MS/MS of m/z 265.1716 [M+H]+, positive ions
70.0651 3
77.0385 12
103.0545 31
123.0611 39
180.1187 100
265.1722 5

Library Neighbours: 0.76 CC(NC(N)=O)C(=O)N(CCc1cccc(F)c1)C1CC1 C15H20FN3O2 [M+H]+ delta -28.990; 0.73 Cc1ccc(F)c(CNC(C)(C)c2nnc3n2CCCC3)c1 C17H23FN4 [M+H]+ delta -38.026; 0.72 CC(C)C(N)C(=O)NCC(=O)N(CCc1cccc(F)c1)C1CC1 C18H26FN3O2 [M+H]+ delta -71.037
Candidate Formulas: C17H25Cl (-0.6 ppm), C15H21FN2O (+2.0 ppm), C12H22F2N2O2 (-2.3 ppm), C18H20N2 (+6.3 ppm), C8H18F2N8 (+7.9 ppm); 9 CHNOPSFCl formulas within 10 ppm
Formula: C15H21FN2O
Precursor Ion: C15H22FN2O+
Smiles: CCC(N)C(=O)N(CCc1cccc(F)c1)C1CC1
Name: (2S)-2-amino-N-cyclopropyl-N-[2-(3-fluorophenyl)ethyl]butanamide
Instrument: Bruker timsTOF Pro 2
Collision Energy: stepped 20/40/60 eV
Ccs: 158.5
